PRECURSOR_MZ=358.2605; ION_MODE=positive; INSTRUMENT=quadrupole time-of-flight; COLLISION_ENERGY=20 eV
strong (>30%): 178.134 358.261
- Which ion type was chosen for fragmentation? [M+H]+
- Formula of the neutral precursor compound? C20H31N5O
- Propose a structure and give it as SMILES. CCn1cc(C2OCCCC2CN2CCC(c3ccnn3C)CC2)cn1
